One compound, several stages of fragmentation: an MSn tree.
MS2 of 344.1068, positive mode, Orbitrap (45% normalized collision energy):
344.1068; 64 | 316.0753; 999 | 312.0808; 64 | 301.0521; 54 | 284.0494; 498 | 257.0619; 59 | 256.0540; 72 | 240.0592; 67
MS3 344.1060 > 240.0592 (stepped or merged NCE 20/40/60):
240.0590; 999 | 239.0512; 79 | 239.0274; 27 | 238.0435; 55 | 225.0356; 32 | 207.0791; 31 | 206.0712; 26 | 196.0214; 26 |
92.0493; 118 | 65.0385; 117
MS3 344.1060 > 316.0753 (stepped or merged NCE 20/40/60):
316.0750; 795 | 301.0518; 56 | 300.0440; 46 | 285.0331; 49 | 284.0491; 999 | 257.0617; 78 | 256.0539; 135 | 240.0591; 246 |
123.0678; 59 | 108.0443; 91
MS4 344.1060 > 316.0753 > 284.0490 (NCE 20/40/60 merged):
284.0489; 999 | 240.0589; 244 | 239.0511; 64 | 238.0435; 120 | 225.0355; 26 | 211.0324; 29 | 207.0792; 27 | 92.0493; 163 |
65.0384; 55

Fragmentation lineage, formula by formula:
C17H18N3O3S+ -(C4H8O3)-> C13H10N3S+
C17H18N3O3S+ -(C2H4)-> C15H14N3O3S+ -(CH4O)-> C14H10N3O2S+
Adduct: [M+H]+
Formula: C17H17N3O3S
Smiles: CCOC(=O)c1sc2ncnc(Nc3ccccc3OC)c2c1C
